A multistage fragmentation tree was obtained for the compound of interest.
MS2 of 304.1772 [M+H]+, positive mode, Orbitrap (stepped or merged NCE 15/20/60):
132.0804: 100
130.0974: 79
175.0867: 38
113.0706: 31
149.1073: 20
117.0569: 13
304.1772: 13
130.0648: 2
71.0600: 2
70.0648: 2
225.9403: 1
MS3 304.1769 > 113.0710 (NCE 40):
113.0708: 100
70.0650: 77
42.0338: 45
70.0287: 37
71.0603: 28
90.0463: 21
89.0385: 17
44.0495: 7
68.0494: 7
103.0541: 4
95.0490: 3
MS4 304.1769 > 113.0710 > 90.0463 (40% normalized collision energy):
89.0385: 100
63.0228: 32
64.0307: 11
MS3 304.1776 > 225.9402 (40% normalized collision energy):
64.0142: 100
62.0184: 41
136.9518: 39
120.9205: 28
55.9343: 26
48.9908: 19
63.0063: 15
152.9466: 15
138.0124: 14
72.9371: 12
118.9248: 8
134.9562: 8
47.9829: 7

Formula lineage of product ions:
C15H22N5O2+ -(C10H13N3O)-> C5H9N2O+
Top-ranked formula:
C15H21N5O2
Structural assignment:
O=C(NCCN1CCNC1=O)NC1CCCc2cccnc21
